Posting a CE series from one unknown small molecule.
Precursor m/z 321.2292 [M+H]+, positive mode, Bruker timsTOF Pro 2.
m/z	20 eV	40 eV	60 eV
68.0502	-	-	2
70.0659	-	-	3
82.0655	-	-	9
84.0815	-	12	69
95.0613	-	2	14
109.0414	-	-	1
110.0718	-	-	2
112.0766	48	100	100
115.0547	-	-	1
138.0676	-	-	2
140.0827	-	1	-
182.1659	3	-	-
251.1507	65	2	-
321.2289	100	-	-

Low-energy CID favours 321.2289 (C17H29N4O2+), whereas high-energy CID favours 112.0766 (C6H10NO+).
Question: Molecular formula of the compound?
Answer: C17H28N4O2
Question: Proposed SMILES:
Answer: CCc1c(NC(=O)C2CCCC(=O)N2C)cnn1C(CC)CC
